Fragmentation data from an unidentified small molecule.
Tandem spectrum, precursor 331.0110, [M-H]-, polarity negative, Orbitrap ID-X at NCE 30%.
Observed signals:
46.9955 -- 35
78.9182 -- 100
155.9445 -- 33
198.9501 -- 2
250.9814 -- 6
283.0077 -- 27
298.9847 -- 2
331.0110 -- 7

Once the [M-H]- adduct is accounted for, M = 331.0110 + 1.0073 = 332.0183 Da.
Elemental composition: C12H17BrN2O2S, -3.4 ppm, RDBE 5.
Interpretation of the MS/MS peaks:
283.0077 C11H12BrN2O2-, loss of methanethiol (CH4S)
250.9814 C10H8BrN2O-, loss of C2H8OS
155.9445 C5H3BrN-, loss of C7H13NO2S
78.9182 Br-, loss of C12H16N2O2S; bromide
46.9955 CH3S-, loss of C11H13BrN2O2
Substructures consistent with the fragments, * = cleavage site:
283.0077 *CCC(CNC(=O)c1cncc(Br)c1)OC
250.9814 *CCC(*)CNC(=O)c1cncc(Br)c1
155.9445 *c1cncc(Br)c1
We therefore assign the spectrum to COC(CCSC)CNC(=O)c1cncc(Br)c1, a compound of formula C12H17BrN2O2S.
